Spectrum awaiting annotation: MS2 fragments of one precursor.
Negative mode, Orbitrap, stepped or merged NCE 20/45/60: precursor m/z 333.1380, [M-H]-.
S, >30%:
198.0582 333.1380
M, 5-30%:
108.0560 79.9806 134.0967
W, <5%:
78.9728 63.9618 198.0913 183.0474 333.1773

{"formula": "C16H22N4O2S", "smiles": "Cc1ccc(NCCNS(=O)(=O)c2cc(C)c(C)cc2C)nn1"}
